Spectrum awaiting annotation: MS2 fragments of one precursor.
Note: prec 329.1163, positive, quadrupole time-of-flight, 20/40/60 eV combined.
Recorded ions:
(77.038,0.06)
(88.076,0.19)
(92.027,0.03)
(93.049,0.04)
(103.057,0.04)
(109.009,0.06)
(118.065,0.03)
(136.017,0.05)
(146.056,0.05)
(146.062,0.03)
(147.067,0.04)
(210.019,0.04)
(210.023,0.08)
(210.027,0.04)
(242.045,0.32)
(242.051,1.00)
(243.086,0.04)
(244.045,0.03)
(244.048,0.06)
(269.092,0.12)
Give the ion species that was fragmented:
[M+H]+
Diagnostic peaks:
77.038 = phenyl
Elemental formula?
C14H20N2O5S
Unsaturation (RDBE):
6
Suggested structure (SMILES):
COC(C)C(=O)Nc1ccccc1S(=O)(=O)N1CCOCC1
